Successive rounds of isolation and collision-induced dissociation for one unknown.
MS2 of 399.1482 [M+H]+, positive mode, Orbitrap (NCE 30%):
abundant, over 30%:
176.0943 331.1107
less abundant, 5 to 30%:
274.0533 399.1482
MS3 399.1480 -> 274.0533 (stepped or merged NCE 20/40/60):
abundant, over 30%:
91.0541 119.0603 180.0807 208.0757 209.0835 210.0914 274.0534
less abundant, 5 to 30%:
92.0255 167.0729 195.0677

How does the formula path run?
C20H23N4O3S+ -(C6H11N3)-> C14H12NO3S+
Question: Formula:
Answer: C20H22N4O3S
Question: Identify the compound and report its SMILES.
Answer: Cc1ccc(S(=O)(=O)Nc2ccccc2C(=O)NCCCn2ccnc2)cc1
